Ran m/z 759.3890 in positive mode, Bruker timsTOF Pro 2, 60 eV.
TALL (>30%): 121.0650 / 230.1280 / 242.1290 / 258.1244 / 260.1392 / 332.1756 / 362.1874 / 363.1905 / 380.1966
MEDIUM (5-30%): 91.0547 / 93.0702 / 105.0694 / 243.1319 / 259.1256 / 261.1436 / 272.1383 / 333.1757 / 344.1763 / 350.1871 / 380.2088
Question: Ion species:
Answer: [2M+H]+
Question: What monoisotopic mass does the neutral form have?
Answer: 379.1896
Question: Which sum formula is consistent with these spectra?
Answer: C22H25N3O3
Question: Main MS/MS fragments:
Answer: 362.1874 C22H24N3O2+, 332.1756 C21H22N3O+, 260.1392 C14H18N3O2+, 242.1290 C14H16N3O+, 121.0650 C8H9O+
Question: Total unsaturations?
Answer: 12
Question: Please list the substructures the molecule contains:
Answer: alcohol; benzene ring
Question: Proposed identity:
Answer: 4-ethyl-1-{[4-(hydroxymethyl)phenyl]methyl}-3-[(2S,3S)-3-phenyloxolan-2-yl]-4,5-dihydro-1H-1,2,4-triazol-5-one
Question: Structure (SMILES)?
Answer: CCn1c(C2OCCC2c2ccccc2)nn(Cc2ccc(CO)cc2)c1=O
